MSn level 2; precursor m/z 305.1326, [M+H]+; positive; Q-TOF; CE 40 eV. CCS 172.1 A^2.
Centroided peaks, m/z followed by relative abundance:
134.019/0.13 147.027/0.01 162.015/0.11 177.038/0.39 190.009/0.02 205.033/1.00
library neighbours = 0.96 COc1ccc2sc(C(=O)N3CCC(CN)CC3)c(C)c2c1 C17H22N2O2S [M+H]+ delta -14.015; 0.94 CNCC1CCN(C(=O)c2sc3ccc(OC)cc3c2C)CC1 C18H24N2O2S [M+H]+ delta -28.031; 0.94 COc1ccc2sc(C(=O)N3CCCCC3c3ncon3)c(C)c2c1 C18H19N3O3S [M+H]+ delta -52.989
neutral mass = 304.1245
formula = C16H20N2O2S
smiles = COc1ccc2sc(C(=O)N3CCC(N)CC3)c(C)c2c1
